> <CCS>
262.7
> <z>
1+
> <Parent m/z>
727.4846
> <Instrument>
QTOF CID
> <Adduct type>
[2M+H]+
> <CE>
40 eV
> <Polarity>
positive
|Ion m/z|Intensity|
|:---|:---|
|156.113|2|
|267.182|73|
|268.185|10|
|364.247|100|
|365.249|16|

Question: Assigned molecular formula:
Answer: C17H29N7O2
Question: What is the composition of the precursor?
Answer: C34H59N14O4+
Question: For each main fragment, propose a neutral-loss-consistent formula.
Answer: 364.247 C17H30N7O2+, 267.182 C13H23N4O2+
Question: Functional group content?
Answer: urea, piperidine, piperazine
Question: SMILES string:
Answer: CCc1nncn1CCNC(=O)N1CCN(C(=O)N2CCCCC2)CC1
